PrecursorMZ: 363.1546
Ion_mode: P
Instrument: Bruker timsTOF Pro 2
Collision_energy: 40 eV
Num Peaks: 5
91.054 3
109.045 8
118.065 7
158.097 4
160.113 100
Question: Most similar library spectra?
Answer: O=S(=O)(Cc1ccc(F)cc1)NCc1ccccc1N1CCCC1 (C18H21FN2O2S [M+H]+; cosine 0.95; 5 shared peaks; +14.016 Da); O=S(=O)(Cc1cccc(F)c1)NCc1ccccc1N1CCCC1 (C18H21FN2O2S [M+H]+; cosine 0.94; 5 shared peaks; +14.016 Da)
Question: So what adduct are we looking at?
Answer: [M+H]+
Question: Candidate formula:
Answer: C19H23FN2O2S
Question: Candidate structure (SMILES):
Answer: CN(Cc1ccccc1N1CCCC1)S(=O)(=O)Cc1ccc(F)cc1
